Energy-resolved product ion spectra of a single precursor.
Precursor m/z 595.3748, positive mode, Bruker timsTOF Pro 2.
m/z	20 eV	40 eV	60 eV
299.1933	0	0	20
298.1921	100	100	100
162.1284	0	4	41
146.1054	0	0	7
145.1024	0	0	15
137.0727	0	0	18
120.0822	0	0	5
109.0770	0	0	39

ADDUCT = [2M+H]+
FORMULA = C18H23N3O
SMILES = Cc1n[nH]c(C)c1CC(=O)N1CC(c2ccccc2)CC1C
